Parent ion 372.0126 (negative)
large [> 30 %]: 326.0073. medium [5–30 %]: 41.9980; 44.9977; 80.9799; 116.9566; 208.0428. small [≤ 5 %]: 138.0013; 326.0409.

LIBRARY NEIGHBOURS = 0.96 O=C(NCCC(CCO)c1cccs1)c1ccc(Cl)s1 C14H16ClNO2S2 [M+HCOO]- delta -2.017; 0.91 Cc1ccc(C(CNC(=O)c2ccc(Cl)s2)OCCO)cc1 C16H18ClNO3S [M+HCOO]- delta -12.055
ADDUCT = [M+HCOO]-
NEUTRAL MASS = 327.0154
CANDIDATE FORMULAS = C11H6FN3O8 (+1.5 ppm), C12H7F6NOS (-2.6 ppm), C11H10Cl2F3N3O (-2.8 ppm), C14H14ClNO2S2 (-3.2 ppm), C14H11ClFNO3S (+3.6 ppm); 50 CHNOPSFCl formulas within 5 ppm
FORMULA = C14H14ClNO2S2
PRECURSOR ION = C15H15ClNO4S2-
DIAGNOSTIC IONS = 41.9980 = cyanate
RDBE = 8
GROUPS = amide, alcohol, thiophene, aryl chloride
SMILES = O=C(NCC1(O)CCCc2sccc21)c1ccc(Cl)s1
INSTRUMENT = Orbitrap ID-X
COLLISION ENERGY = NCE 15/20/60 merged
